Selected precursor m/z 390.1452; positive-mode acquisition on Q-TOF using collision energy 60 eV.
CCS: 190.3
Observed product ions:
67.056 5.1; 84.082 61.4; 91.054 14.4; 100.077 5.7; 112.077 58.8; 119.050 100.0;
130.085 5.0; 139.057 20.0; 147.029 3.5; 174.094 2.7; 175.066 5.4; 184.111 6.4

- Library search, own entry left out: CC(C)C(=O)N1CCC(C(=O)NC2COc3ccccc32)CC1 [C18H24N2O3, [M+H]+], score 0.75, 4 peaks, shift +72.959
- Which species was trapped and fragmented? [M+Na]+
- Possible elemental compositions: C14H23F2N3O6 (+1.3 ppm), C17H25N3O4S (-1.6 ppm), C18H26FN3S2 (+2.1 ppm), C17H22F5NO2 (-3.0 ppm), C15H24F3N3O2S (+5.0 ppm); 73 CHNOPSFCl formulas within 10 ppm
- So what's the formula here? C17H25N3O4S
- Write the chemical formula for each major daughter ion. 119.050 C8H7O+, 112.077 C6H10NO+, 84.082 C5H10N+
- Inferred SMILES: CNS(=O)(=O)CC1CCCN1C(=O)C(C)NC(=O)c1cccc(C)c1
